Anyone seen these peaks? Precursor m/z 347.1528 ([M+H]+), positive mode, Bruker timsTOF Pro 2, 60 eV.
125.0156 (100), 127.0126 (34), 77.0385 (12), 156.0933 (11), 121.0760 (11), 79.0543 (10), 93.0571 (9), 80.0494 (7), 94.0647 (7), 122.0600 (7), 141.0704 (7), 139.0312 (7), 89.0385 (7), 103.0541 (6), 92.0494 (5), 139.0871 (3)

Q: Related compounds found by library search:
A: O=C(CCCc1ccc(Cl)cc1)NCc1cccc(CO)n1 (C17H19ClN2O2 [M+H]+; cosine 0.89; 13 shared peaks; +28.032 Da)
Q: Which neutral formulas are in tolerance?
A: C19H23ClN2O2 (+2.1 ppm), C22H19FN2O (-7.6 ppm), C12H22N6O4S (+9.2 ppm); 72 CHNOPSFCl formulas within 10 ppm
Q: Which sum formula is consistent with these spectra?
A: C19H23ClN2O2
Q: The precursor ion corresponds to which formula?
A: C19H24ClN2O2+
Q: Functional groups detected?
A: amide, alcohol, benzene ring, pyridine, aryl chloride
Q: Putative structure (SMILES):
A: CC(C)(CC(=O)NCc1cccc(CO)n1)Cc1ccc(Cl)cc1
